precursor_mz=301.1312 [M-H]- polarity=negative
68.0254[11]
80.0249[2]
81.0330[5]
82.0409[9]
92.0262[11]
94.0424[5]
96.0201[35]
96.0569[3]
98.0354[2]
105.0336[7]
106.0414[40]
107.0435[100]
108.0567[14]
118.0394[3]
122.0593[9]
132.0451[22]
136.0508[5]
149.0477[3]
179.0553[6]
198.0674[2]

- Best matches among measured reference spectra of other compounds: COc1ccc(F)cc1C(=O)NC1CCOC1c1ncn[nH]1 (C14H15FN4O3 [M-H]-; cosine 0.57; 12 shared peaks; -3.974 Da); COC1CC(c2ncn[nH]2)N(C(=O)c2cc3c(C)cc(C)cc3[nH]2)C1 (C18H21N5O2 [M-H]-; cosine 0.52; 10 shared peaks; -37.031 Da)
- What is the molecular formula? C15H18N4O3
- What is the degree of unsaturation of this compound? 9
- Canonical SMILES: COc1cc(C)ccc1C(=O)NC1CCOC1c1ncn[nH]1
- Instrument: Bruker timsTOF Pro 2
- Collision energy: 60 eV
- Collision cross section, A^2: 172.8
